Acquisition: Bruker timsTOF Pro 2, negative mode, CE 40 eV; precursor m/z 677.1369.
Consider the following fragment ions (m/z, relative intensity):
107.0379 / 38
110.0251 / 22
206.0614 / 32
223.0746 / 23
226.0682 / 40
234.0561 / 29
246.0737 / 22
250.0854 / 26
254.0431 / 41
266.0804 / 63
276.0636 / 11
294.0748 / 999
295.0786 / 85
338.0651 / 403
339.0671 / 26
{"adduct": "[2M-H]-", "formula": "C16H12F3NO4", "fragments": "294.0748 C15H11F3NO2-; 206.0614 C14H8NO-; 107.0379 C6H5NO-", "groups": "carboxylic acid; amide; benzene ring; furan; trifluoromethyl", "name": "5-({2-[2-(trifluoromethyl)phenyl]cyclopropyl}carbamoyl)furan-3-carboxylic acid", "smiles": "O=C(O)c1coc(C(=O)NC2CC2c2ccccc2C(F)(F)F)c1"}
